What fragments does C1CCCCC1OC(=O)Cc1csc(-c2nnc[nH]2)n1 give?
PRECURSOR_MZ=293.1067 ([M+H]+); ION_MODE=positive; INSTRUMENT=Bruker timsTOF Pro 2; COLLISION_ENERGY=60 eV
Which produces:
mz[165.0235] = 1.00 <C6H5N4S+>
mz[121.0516] = 0.02
mz[95.0361] = 0.18
mz[70.9964] = 0.32
Ion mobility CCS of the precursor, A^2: 172.0
